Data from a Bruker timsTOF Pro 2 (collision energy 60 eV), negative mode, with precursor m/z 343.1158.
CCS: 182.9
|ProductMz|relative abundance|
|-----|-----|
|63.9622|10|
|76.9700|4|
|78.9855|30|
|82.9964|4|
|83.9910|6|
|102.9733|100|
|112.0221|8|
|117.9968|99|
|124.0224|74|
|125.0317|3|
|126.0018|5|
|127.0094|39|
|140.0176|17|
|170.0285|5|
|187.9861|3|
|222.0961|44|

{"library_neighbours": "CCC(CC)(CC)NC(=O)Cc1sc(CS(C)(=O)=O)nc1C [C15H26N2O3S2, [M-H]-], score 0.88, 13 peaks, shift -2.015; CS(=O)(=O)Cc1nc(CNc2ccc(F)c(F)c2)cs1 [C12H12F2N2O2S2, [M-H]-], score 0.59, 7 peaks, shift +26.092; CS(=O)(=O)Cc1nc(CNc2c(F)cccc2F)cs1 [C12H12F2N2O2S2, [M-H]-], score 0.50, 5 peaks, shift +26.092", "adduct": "[M-H]-", "candidate_formulas": "C15H24N2O3S2 (+0.7 ppm), C13H25ClO8 (-2.1 ppm), C11H23F2N4O2PS (-4.8 ppm); 78 CHNOPSFCl formulas within 10 ppm", "formula": "C15H24N2O3S2", "fragments": "222.0961 C12H16NOS-, 124.0224 C6H6NS-, 78.9855 CH3O2S-", "smiles": "Cc1nc(CS(C)(=O)=O)sc1CC(=O)NCC1CCCCC1"}
